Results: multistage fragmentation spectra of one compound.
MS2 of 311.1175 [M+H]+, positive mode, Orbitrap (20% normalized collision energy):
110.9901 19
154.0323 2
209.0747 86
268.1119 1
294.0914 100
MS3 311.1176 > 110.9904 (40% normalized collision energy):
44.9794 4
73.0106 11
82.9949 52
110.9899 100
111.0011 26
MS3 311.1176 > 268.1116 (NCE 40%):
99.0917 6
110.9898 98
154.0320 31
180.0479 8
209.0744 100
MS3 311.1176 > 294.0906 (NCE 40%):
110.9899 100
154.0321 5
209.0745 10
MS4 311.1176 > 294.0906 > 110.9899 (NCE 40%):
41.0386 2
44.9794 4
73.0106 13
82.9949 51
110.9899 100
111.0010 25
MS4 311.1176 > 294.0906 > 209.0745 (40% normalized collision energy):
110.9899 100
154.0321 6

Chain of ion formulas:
C13H19N4O3S+ -(C8H16N4O2)-> C5H3OS+
C13H19N4O3S+ -(CHNO)-> C12H18N3O2S+
C13H19N4O3S+ -(H3N)-> C13H16N3O3S+ -(C8H13N3O2)-> C5H3OS+
C13H19N4O3S+ -(H3N)-> C13H16N3O3S+ -(C3H3NO2)-> C10H13N2OS+
Anyone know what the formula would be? C13H18N4O3S
Predicted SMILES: NC(=O)NC(=O)CCN1CCN(C(=O)c2ccsc2)CC1
